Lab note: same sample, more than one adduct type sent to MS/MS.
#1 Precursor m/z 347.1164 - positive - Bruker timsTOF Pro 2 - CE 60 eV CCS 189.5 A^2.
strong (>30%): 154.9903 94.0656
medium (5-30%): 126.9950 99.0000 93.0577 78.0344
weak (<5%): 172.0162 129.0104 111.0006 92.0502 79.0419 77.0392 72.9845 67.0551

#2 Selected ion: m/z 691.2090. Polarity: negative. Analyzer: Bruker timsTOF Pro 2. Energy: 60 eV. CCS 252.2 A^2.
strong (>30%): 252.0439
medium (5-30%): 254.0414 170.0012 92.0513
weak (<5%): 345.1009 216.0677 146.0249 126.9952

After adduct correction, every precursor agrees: 346.1091 from 347.1164 as [M+H]+, 346.1081 from 691.2090 as [2M-H]-.
Anyone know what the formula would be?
C18H19ClN2O3
Annotated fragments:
from the [M+H]+ precursor, 154.9903 C7H4ClO2+; 126.9950 C6H4ClO+; 99.0000 C5H4Cl+; 94.0656 C6H8N+; 93.0577 C6H7N+
Annotation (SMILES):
O=C(c1cc(O)ccc1Cl)N1CCC(O)(Cc2ccncc2)CC1
